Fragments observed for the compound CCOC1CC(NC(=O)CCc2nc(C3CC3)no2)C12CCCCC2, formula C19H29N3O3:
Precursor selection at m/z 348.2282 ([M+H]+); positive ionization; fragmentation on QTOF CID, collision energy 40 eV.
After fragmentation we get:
MAJOR [above 30% of base peak]: 79.054, 93.070, 121.102, 138.128
MODERATE [5-30%]: 67.054, 77.038, 81.070, 83.060, 84.044, 91.054, 95.086, 137.071
Collision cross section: 189.7
